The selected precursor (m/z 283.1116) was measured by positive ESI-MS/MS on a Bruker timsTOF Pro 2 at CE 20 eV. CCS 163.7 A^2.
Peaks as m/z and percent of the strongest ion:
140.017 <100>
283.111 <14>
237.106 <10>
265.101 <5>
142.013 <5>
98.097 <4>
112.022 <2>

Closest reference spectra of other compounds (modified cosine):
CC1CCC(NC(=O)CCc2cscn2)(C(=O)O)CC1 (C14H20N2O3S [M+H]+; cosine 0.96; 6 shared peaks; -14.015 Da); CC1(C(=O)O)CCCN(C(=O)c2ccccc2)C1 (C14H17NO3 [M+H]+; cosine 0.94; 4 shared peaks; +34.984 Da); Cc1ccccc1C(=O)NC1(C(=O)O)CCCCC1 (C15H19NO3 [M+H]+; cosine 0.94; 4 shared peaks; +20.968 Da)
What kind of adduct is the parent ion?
[M+H]+
Assigned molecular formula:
C13H18N2O3S
Annotated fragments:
265.101 C13H17N2O2S+, 237.106 C12H17N2OS+, 140.017 C6H6NOS+, 98.097 C6H12N+
What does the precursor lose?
H2O (water) to 265.101; CH2O2 (formic acid (or H2O + CO)) to 237.106
Proposed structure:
OC(=O)C1(NC(=O)CCc2nccs2)CCCCC1
